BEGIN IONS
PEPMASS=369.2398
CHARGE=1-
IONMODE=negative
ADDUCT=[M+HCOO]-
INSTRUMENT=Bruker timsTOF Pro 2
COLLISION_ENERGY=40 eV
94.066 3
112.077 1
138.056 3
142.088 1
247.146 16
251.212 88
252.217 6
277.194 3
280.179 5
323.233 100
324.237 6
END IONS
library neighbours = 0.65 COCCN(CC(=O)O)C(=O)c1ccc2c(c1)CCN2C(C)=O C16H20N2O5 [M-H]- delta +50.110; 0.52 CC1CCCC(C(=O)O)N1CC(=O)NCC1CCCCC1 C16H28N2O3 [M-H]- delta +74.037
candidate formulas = C18H32N2O3 (+0.9 ppm), C16H29FN6 (-6.7 ppm), C18H32F4 (-7.5 ppm); 12 CHNOPSFCl formulas within 10 ppm
formula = C18H32N2O3
rdbe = 4
groups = amide; methoxy
smiles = COCC(=O)NC(C(=O)NCC1CC1C1CCCCC1)C(C)C
